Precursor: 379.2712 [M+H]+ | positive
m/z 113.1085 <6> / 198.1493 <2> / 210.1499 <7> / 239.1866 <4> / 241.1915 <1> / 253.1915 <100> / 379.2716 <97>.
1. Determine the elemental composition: C20H34N4O3
2. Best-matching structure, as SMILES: CC(C)(C)c1nc(CN2CCCN(C(=O)C(O)C3CCCCC3)CC2)no1
3. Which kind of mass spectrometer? Bruker timsTOF Pro 2
4. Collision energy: 20 eV
5. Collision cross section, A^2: 196.0
